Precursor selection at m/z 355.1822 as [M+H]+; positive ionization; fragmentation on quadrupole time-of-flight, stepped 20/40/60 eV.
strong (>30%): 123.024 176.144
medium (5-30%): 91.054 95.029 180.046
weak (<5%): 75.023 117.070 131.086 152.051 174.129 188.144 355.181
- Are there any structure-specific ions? 91.054 = benzyl/tropylium
- Write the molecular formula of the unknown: C21H23FN2O2
- How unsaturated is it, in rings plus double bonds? 11
- Report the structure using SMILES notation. O=C(NCC(=O)N1CCC(Cc2ccccc2)CC1)c1ccc(F)cc1
- Substance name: N-[2-(4-benzylpiperidin-1-yl)-2-oxoethyl]-4-fluorobenzamide
